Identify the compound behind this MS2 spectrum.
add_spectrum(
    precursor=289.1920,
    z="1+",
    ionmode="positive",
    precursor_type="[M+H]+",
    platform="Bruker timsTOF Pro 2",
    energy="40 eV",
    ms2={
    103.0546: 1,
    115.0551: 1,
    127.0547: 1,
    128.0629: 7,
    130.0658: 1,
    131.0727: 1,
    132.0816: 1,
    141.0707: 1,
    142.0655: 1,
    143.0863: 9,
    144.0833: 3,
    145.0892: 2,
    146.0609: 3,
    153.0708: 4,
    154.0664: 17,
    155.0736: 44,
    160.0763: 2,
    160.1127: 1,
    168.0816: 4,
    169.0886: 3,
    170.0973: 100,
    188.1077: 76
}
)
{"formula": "C17H24N2O2", "smiles": "CCOC1CN(C(=O)c2cc(C)ccc2N2CCCC2)C1", "name": "1-[2-(3-ethoxyazetidine-1-carbonyl)-4-methylphenyl]pyrrolidine"}
